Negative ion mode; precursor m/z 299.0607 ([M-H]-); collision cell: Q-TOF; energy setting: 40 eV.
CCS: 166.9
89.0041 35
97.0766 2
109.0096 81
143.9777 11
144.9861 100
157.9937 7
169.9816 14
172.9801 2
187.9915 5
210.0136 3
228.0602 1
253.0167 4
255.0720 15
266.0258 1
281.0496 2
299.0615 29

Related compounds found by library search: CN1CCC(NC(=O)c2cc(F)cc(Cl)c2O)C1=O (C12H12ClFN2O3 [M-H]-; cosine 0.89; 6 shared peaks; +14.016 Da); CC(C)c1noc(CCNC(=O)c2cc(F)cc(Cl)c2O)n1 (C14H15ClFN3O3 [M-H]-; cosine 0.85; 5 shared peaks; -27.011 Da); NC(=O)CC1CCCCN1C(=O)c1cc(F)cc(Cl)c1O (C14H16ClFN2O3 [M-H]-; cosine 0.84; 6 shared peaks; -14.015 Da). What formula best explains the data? C13H14ClFN2O3. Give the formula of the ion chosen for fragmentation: C13H13ClFN2O3-. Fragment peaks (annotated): 255.0720 C12H13ClFN2O-, 144.9861 C6H3ClFO-, 109.0096 C6H2FO-. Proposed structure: c1c(F)cc(C(=O)NC2CCCN(C)C2=O)c(O)c1Cl.
